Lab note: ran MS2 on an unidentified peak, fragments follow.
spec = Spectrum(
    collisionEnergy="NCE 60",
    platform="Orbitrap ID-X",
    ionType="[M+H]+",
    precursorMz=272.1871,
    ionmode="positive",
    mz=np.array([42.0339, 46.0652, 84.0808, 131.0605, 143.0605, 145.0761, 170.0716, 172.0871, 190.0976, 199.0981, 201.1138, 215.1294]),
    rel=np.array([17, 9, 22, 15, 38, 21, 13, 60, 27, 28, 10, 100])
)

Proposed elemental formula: C15H21N5. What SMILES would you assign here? CN1CCN(c2nc(N(C)C)c3ccccc3n2)CC1.
